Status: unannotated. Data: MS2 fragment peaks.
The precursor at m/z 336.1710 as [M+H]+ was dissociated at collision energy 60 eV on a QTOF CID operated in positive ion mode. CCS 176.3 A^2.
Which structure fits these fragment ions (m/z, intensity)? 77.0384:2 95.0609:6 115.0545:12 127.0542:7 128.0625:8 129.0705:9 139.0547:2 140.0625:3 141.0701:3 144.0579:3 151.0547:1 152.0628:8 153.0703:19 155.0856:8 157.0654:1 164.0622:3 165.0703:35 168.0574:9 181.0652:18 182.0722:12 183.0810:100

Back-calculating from [M+H]+, 336.1710 - 1.0073 yields a neutral mass of 335.1637 Da.
Within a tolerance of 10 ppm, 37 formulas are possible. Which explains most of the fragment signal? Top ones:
C20H21N3O2 +1.0 ppm, 100%
C10H19F2N9O2 +2.2 ppm, 91%
C13H18FN9O +5.6 ppm, 100%
Parsimony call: C20H21N3O2 (+1.0 ppm, RDBE 12) beats C13H18FN9O, which covers the fragments equally but needs more heteroatom kinds.
Annotated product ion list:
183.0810 C13H11O+, loss of C7H11N3O
181.0652 C13H9O+, loss of C7H13N3O
165.0703 C13H9+, loss of C7H13N3O2
155.0856 C12H11+, loss of C8H11N3O2
153.0703 C12H9+, loss of C8H13N3O2
Structural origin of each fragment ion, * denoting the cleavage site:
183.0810 *Cc1ccc(-c2ccc(O)cc2)cc1
181.0652 *Cc1ccc(-c2ccc(O)cc2)cc1
165.0703 *Cc1ccc(-c2ccc(*)cc2)cc1
155.0856 *c1ccc(-c2ccc(*)cc2)cc1
The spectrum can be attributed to N-({4'-hydroxy-[1,1'-biphenyl]-4-yl}methyl)-3-(1-methyl-1H-pyrazol-4-yl)propanamide, C20H21N3O2, Cn1cc(CCC(=O)NCc2ccc(-c3ccc(O)cc3)cc2)cn1.
